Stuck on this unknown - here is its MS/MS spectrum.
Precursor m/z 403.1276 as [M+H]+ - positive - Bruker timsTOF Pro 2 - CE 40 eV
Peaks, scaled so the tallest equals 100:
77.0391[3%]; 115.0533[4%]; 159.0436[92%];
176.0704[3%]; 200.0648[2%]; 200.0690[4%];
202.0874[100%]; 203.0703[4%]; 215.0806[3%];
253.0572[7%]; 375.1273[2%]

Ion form [M+H]+; neutral M computed as 403.1276 - 1.0073 = 402.1203.
Of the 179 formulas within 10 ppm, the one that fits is C21H17F3N2O3 (+3.0 ppm, RDBE 13).
Annotated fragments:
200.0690 C10H9F3N+, loss of C11H9NO3
176.0704 C10H10NO2+, loss of C11H8F3NO
159.0436 C10H7O2+, loss of C11H11F3N2O
115.0533 C9H7+, loss of C12H11F3N2O3
77.0391 C6H5+, loss of C15H13F3N2O3; phenyl
Identification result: 4-(5-methyl-1-benzofuran-2-carbonyl)-3-[4-(trifluoromethyl)phenyl]piperazin-2-one (C21H17F3N2O3) with SMILES Cc1ccc2oc(C(=O)N3CCNC(=O)C3c3ccc(C(F)(F)F)cc3)cc2c1.
Similar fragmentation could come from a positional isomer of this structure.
